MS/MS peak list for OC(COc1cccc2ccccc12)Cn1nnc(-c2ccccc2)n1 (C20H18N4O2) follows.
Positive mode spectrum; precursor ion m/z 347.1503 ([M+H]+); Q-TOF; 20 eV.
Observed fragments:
abundant (30-100%): 147.0671 [C7H7N4+] 183.0809 [C13H11O+] 203.0931 [C10H11N4O+] 347.1512 [C20H19N4O2+]. less abundant (5-30%): 105.0344 149.0716 155.0864 [C12H11+] 201.0916 [C13H13O2+] 319.1443. low abundance (0-5%): 104.0504 118.0659 143.0502 [C10H7O+] 145.0656 [C10H9O+] 157.0666 [C11H9O+] 165.0707 [C13H9+] 175.0874.
